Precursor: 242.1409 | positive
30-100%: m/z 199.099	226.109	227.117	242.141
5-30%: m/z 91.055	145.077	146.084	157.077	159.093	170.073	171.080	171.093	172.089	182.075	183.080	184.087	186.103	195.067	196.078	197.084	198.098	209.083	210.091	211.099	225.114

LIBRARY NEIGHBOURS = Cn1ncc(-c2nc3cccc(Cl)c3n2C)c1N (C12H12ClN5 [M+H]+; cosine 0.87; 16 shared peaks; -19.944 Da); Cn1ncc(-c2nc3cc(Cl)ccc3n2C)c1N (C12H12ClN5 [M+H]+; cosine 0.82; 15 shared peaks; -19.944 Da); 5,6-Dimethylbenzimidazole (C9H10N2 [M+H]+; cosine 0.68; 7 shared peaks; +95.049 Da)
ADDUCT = [M+H]+
CANDIDATE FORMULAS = C13H15N5 (+3.6 ppm), C8H21FN3O2P (-8.0 ppm), C9H21ClFN3O (-8.7 ppm); 8 CHNOPSFCl formulas within 10 ppm
FORMULA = C13H15N5
FRAGMENTS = 227.117 C12H13N5+; 226.109 C12H12N5+; 210.091 C12H10N4+
NEUTRAL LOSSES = CH3 (a methyl radical) to 227.117
SMILES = Cc1cccc2nc(-c3cnn(C)c3N)n(C)c12
INSTRUMENT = Bruker timsTOF Pro 2
COLLISION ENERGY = 40 eV
